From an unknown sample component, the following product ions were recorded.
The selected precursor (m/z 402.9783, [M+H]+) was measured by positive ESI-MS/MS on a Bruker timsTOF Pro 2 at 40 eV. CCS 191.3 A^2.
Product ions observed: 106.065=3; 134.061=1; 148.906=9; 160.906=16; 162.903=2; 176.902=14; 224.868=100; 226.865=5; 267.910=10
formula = C14H15BrN2O3S2
smiles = C(=O)(CN(C)S(=O)(=O)c1ccc(Br)s1)Nc1ccccc1C
